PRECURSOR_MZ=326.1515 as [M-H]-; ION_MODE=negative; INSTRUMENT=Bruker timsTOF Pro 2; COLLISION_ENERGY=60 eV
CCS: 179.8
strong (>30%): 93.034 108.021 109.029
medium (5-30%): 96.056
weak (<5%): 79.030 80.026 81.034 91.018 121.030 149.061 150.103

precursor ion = C18H20N3O3-
fragments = 109.029 C6H5O2-, 96.056 C4H6N3-, 93.034 C6H5O-
formula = C18H21N3O3
groups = amide, benzene ring, pyrazole
smiles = Cc1cnn(CC2CC2)c1NC(=O)C1Oc2ccccc2OC1C
name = N-[1-(cyclopropylmethyl)-4-methyl-1H-pyrazol-5-yl]-3-methyl-2,3-dihydro-1,4-benzodioxine-2-carboxamide
